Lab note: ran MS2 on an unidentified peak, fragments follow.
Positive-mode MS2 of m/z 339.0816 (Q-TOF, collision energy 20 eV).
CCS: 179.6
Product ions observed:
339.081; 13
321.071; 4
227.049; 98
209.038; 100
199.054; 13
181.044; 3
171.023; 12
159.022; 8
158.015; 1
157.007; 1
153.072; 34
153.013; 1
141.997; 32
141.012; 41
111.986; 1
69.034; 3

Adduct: [M+H]+
Fragments: 321.071 C15H14FN2O3S+; 227.049 C9H11N2O3S+; 209.038 C9H9N2O2S+; 199.054 C8H11N2O2S+; 159.022 C5H7N2O2S+; 153.072 C9H10FO+; 141.012 C5H5N2OS+
Neutral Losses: H2O (water) to 321.071
Formula: C15H15FN2O4S
Name: 2-{[2-(4-fluorophenoxy)-2-methylpropanamido]methyl}-1,3-thiazole-4-carboxylic acid
Smiles: CC(C)(Oc1ccc(F)cc1)C(=O)NCc1nc(C(=O)O)cs1
